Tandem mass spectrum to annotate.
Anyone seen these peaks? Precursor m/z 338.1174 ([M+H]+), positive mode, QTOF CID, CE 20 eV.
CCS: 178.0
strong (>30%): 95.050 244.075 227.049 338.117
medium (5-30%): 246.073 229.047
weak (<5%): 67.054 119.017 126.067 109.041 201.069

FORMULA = C15H19N3O4S
RDBE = 8
GROUPS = amide, furan, pyrazole
SMILES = Cc1c(C(=O)NCCc2ccco2)cnn1C1CCS(=O)(=O)C1
